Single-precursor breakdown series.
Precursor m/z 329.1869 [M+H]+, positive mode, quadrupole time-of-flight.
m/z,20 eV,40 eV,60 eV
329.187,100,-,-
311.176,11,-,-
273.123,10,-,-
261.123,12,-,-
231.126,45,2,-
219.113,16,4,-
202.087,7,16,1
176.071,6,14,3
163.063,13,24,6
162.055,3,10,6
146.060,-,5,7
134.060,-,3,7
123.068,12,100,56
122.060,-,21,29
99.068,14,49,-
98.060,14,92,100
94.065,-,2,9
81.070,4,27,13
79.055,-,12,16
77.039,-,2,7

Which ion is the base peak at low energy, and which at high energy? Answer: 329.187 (C19H25N2O3+) and 98.060 (C5H8NO+), respectively.
{"fragments": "311.176 C19H23N2O2+; 261.123 C14H17N2O3+; 231.126 C14H17NO2+; 219.113 C12H15N2O2+; 202.087 C12H12NO2+; 176.071 C10H10NO2+; 163.063 C9H9NO2+; 123.068 C7H9NO+", "formula": "C19H24N2O3", "smiles": "Cc1cc(OC2CCN(C)C2=O)ccc1NC(=O)C1CC1C1CC1", "name": "N-{2-methyl-4-[(1-methyl-2-oxopyrrolidin-3-yl)oxy]phenyl}-[1,1'-bi(cyclopropane)]-2-carboxamide"}
